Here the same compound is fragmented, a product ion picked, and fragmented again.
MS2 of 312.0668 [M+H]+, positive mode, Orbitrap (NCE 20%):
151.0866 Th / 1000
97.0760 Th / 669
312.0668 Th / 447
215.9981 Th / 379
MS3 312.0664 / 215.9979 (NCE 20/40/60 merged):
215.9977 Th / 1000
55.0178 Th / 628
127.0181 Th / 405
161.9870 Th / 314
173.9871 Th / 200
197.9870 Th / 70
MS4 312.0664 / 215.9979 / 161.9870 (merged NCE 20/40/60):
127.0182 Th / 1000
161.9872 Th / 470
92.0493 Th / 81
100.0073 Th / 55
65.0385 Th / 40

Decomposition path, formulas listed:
C14H16Cl2N3O+, minus C5H8N2 gives C9H8Cl2NO+, minus C3H2O gives C6H6Cl2N+
Determine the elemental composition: C14H15Cl2N3O. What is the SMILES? Cc1cc(C)n(CCC(=O)Nc2cc(Cl)cc(Cl)c2)n1.
